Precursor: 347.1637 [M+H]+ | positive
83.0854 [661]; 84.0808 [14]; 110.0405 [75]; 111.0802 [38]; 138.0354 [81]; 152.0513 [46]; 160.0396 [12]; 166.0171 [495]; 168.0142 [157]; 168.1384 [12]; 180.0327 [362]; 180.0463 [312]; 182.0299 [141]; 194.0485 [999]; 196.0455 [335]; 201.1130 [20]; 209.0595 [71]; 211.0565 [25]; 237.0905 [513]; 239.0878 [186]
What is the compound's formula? C18H23ClN4O
Precursor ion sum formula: C18H24ClN4O+
What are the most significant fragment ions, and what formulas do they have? 237.0905 C11H14ClN4+; 209.0595 C9H10ClN4+; 194.0485 C9H9ClN3+; 180.0327 C8H7ClN3+; 166.0171 C7H5ClN3+; 111.0802 C7H11O+; 83.0854 C6H11+
Enter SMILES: N#Cc1cnc(N2CCCN(C(=O)CC3CCCC3)CC2)c(Cl)c1
Which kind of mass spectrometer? Bruker timsTOF Pro 2
Energy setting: 40 eV
Collision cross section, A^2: 180.7
